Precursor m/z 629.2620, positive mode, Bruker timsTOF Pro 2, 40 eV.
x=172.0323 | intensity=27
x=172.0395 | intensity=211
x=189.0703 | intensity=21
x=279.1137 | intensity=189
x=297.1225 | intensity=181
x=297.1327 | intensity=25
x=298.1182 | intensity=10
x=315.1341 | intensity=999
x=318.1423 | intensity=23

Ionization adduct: [2M+H]+. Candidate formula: C17H18N2O4. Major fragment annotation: 315.1341 C17H19N2O4+, 279.1137 C17H15N2O2+, 172.0395 C10H6NO2+. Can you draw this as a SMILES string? O=C(NC1CCCC(C(=O)O)C1)c1cc2ccccc2c(=O)[nH]1.
